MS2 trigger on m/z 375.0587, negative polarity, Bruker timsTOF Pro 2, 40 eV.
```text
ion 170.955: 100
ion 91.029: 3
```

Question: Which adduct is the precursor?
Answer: [M+Cl]-
Question: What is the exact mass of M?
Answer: 340.0899
Question: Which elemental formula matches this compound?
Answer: C14H21BrN4O
Question: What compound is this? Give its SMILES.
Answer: C(C(C)NC(=O)Nc1ccncc1Br)N1CCCCC1
